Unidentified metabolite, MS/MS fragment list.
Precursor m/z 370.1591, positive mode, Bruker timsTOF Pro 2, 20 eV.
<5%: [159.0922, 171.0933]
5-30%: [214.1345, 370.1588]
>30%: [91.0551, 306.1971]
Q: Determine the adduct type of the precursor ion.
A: [M+H]+
Q: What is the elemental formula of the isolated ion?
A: C20H24N3O2S+
Q: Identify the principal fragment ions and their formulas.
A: 214.1345 C13H16N3+, 91.0551 C7H7+
Q: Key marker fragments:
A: 91.0551 = benzyl/tropylium
Q: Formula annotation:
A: C20H23N3O2S
Q: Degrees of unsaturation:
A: 11
Q: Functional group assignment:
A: tertiary amine; nitrile; sulfonamide; benzene ring; piperazine
Q: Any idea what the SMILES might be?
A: CC1CN(Cc2ccc(C#N)cc2)CCN1S(=O)(=O)Cc1ccccc1
